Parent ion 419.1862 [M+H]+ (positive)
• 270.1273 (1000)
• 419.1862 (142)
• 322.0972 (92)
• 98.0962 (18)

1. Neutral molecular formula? C19H26N6O3S
2. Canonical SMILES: CCn1cc(S(=O)(=O)N2CCC(COc3ccc4nc(C)cn4n3)CC2)nc1C
3. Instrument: Orbitrap ID-X
4. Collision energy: 15% (normalized)
